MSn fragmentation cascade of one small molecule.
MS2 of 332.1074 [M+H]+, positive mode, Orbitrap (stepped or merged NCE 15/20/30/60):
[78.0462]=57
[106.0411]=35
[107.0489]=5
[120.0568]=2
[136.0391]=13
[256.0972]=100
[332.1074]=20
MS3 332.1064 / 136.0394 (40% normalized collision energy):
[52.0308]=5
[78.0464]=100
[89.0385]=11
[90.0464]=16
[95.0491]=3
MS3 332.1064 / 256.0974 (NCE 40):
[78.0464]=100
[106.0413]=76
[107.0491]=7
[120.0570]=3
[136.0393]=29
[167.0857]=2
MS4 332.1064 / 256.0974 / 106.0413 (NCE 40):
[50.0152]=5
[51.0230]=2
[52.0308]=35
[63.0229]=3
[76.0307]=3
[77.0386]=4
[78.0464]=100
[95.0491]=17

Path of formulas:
C16H18N3O3S+, minus C9H12N2OS gives C7H6NO2+
C16H18N3O3S+, minus CH4N2S gives C15H14NO3+, minus C8H8NO2 gives C7H6O+
- Which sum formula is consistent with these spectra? C16H17N3O3S
- Which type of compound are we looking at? Nitrobenzenes
- Elucidated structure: N=C(N)SCCc1ccc(OCc2ccc([N+](=O)[O-])cc2)cc1
- Proper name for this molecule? 2-[4-[(4-nitrophenyl)methoxy]phenyl]ethyl carbamimidothioate
